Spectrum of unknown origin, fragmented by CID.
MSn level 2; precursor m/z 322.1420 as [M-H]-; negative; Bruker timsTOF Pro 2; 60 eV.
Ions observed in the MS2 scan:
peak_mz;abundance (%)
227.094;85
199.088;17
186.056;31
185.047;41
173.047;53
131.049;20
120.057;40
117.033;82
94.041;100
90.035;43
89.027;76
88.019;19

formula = C16H17N7O
smiles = O=C(c1ccc2[nH]nnc2c1)N1CCC(Nc2cccnn2)CC1
name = N-[1-(1H-1,2,3-benzotriazole-5-carbonyl)piperidin-4-yl]pyridazin-3-amine
